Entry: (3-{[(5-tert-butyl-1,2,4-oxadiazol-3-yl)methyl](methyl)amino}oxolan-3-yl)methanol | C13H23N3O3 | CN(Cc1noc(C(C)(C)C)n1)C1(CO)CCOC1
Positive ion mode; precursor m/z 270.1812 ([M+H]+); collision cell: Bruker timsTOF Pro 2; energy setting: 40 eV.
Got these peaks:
Peak m/z	intensity
71.0505	14
81.0348	4
83.0503	19
84.0823	3
86.0612	41
98.0978	6
99.0449	3
100.0765	5
101.0606	30
101.0845	61
114.0921	3
126.0921	5
144.1030	100
182.1300	3
